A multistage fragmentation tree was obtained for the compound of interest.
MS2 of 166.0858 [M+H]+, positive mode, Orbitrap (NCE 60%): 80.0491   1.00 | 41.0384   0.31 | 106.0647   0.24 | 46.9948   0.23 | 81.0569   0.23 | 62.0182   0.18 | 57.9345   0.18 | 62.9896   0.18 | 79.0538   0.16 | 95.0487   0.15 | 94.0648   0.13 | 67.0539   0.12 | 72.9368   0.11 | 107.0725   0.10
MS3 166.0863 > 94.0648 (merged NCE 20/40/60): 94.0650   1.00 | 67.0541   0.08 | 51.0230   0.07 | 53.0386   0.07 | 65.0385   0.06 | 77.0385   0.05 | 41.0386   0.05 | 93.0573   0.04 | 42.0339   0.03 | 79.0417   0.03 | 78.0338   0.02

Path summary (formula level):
C9H12NO2+ -(C3H4O2)-> C6H8N+
Question: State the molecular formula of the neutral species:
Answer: C9H11NO2
Question: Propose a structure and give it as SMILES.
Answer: Cc1c(C(=O)O)ccn1C1CC1
